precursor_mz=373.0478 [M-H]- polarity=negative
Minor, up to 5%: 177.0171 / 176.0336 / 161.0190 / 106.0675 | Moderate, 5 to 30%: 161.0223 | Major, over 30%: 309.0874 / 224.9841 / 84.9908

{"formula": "C15H13F3N2O4S", "groups": "amide, aniline nitrogen, sulfonamide, benzene ring, trifluoromethyl", "smiles": "CN(c1ccccc1C(N)=O)S(=O)(=O)c1ccc(OC(F)(F)F)cc1", "name": "2-[N-methyl-4-(trifluoromethoxy)benzenesulfonamido]benzamide", "instrument": "Bruker timsTOF Pro 2", "collision_energy": "stepped 20/40/60 eV", "ccs": "173.6"}
